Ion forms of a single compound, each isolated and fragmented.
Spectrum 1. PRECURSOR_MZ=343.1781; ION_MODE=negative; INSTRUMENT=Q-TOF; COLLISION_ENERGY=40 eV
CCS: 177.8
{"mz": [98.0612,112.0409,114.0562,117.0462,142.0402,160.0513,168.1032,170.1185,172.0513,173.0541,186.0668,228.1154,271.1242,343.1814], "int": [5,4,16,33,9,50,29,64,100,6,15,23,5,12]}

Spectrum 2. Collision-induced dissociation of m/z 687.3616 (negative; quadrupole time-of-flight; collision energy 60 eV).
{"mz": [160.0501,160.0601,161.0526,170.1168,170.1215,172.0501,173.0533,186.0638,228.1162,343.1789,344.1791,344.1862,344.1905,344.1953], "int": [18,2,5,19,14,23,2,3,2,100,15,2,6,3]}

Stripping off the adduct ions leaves 344.1854 from 343.1781 as [M-H]-; 344.1844 from 687.3616 as [2M-H]-.
1. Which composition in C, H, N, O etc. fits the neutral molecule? C18H24N4O3
2. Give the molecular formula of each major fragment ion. from the [2M-H]- precursor, 343.1789 C18H23N4O3-, 172.0501 C9H6N3O-, 160.0501 C8H6N3O-
3. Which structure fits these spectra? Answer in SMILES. CCC(CO)NC(=O)C1CCCN(C(=O)c2ccc3[nH]ncc3c2)C1
4. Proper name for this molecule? N-[(2S)-1-hydroxybutan-2-yl]-1-(1H-indazole-5-carbonyl)piperidine-3-carboxamide
